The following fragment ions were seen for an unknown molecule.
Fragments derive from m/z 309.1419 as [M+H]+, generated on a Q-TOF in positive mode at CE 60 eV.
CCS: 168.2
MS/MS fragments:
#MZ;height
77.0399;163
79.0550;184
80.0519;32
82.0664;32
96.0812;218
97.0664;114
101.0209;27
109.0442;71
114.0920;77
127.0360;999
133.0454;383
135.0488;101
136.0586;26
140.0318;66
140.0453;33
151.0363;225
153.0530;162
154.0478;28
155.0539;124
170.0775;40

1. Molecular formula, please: C16H18F2N2O2
2. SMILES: C1(c2ccc(F)cc2F)CC1NC(=O)NC1CC2CCC1O2
3. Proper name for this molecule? 3-[2-(2,4-difluorophenyl)cyclopropyl]-1-{7-oxabicyclo[2.2.1]heptan-2-yl}urea
